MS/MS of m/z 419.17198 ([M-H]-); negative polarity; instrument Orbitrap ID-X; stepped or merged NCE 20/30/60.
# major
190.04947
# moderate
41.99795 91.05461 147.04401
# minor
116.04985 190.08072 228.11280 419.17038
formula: C23H24N4O4
smiles: O=C(O)C(Cc1ccccc1)NC(=O)N1CCN(C(=O)c2cc3ccccc3[nH]2)CC1
